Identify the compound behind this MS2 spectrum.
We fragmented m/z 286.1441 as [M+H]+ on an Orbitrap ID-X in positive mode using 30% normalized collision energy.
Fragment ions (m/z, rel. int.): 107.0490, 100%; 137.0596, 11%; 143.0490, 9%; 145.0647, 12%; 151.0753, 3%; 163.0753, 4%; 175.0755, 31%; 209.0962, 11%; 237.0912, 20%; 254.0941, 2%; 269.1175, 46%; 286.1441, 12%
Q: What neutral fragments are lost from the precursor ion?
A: H3N (ammonia) to 269.1175
Q: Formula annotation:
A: C17H19NO3
Q: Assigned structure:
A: COc1cc2c(cc1O)C(Cc1ccc(O)cc1)NCC2
Q: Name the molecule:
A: Coclaurine
Q: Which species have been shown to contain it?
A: Annona muricata, Stephania excentrica, Ziziphus jujuba and 30 more
